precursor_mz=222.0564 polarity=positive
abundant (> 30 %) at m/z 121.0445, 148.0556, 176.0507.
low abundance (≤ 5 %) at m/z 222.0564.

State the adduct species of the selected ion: [M+H]+
Possible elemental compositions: C11H8FNO3 (+1.4 ppm), C8H13Cl2N3 (+2.1 ppm), C9H10F3NS (+2.3 ppm), C6H12ClN5S (-4.8 ppm); 7 CHNOPSFCl formulas within 5 ppm
Give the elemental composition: C11H8FNO3
Main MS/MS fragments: 176.0507 C10H7FNO+; 148.0556 C9H7FN+
Canonical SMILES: O=C(O)Cc1coc(-c2ccc(F)cc2)n1
Instrument: Orbitrap ID-X
Collision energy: NCE 30%
